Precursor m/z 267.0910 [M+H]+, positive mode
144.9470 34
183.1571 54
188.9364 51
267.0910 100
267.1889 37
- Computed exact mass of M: 266.0837
- Proposed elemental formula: C11H14N4O2S
- MS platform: Orbitrap ID-X
- CE: NCE 20%
